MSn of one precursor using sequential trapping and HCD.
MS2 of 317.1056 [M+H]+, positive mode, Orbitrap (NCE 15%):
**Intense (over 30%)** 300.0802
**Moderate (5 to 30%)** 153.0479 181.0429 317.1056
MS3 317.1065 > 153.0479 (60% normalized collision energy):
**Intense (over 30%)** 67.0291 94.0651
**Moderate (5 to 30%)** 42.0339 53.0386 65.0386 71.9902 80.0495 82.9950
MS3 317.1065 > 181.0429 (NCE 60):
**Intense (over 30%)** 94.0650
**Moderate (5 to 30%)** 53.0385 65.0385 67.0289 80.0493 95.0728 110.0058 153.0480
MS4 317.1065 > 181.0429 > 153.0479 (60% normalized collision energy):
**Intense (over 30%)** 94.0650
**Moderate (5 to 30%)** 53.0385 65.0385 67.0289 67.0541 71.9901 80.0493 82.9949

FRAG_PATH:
C15H17N4O2S+ -(C8H8N2O2)-> C7H9N2S+
C15H17N4O2S+ -(C7H8N2O)-> C8H9N2OS+ -(CO)-> C7H9N2S+
- Chemical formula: C15H16N4O2S
- SMILES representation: Cc1cc(C)nc(SCC(=O)Nc2oc(C)c(C)c2C#N)n1
